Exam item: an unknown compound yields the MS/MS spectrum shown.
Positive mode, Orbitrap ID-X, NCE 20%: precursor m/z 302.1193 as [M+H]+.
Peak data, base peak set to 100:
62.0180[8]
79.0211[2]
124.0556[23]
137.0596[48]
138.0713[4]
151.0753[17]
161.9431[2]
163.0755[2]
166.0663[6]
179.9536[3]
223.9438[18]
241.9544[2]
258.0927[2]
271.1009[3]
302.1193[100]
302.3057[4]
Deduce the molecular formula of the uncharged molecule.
C17H16FNO3
Deduced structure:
O=C1C(C)Oc2c(cccc2OC)CN1c1ccccc1F
